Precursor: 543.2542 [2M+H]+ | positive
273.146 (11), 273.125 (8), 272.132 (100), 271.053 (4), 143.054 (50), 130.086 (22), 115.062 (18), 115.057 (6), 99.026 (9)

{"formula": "C13H21NO3S", "rdbe": "4", "smiles": "O=C(O)C1CCCCN1C(=O)CC1CCSCC1", "instrument": "Bruker timsTOF Pro 2", "collision_energy": "stepped 20/40/60 eV", "ccs": "217.8"}
